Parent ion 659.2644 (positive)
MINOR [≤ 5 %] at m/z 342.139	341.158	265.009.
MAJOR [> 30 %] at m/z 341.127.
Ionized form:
[2M+Na]+
Neutral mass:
318.1380
Give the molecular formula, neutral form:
C17H19FN2O3
MS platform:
Bruker timsTOF Pro 2
Collision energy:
stepped 20/40/60 eV
Collision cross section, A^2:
244.1
